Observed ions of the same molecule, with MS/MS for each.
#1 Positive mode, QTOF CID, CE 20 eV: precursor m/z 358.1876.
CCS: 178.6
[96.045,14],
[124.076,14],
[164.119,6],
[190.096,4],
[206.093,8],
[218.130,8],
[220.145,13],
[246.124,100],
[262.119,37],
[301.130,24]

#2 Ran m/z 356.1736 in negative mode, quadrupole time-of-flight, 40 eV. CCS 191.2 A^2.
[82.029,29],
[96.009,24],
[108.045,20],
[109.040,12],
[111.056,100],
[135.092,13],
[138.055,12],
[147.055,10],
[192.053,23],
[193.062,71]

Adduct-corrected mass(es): 357.1803 from 358.1876 as [M+H]+, 357.1809 from 356.1736 as [M-H]-.
MolecularFormula: C18H23N5O3. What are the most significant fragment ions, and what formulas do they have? from the [M+H]+ precursor, 301.130 C15H17N4O3+; 262.119 C13H16N3O3+; 246.124 C13H16N3O2+; 124.076 C7H10NO+; 96.045 C5H6NO+. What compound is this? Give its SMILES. Cc1ncc(CNC(=O)C2CC(=O)N(C3CC3)C2c2cnn(C)c2C)o1.
